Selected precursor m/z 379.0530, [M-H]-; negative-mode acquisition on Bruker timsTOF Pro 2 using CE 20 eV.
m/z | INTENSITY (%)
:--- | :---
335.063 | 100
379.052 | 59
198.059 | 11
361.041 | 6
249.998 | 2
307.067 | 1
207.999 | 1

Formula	C17H17ClN2O4S
Smiles	O=C(O)CN(C(=O)c1csc(-c2ccc(Cl)cc2)n1)C1CCOCC1
